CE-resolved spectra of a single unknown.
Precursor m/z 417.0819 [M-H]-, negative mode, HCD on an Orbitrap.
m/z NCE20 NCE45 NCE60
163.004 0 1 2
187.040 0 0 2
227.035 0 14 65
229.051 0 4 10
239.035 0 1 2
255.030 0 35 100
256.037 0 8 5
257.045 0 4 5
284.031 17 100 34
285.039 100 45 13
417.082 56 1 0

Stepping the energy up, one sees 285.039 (C15H9O6-) lose its lead to 255.030 (C14H7O5-).
Based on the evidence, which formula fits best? C20H18O10
NPClassifier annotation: Shikimates and Phenylpropanoids; Flavonoids; Flavonols
Name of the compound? Juglanin
Assigned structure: O=c1c(OC2OC(CO)C(O)C2O)c(-c2ccc(O)cc2)oc2cc(O)cc(O)c12
